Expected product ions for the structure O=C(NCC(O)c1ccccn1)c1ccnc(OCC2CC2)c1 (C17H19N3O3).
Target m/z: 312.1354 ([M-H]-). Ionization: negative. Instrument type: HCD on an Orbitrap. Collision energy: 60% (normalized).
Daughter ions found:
- 94.029 (100)
- 93.021 (66)
- 41.998 (62)
- 96.008 (14)
- 84.008 (11)
- 109.016 (9)
